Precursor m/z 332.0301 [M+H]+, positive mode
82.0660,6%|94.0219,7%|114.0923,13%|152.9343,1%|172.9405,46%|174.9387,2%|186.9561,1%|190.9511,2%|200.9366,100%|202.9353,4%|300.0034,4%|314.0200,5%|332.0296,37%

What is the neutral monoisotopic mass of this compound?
331.0219
What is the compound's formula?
C13H15BrFNO3
Which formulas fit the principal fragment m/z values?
314.0200 C13H14BrFNO2+; 300.0034 C12H12BrFNO2+; 200.9366 C7H3BrFO+; 172.9405 C6H3BrF+; 114.0923 C6H12NO+; 94.0219 C6H3F+; 82.0660 C5H8N+
Candidate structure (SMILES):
COC1CC(CO)N(C(=O)c2ccc(F)c(Br)c2)C1
Instrument:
Bruker timsTOF Pro 2
Collision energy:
20/40/60 eV combined
CCS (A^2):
163.8
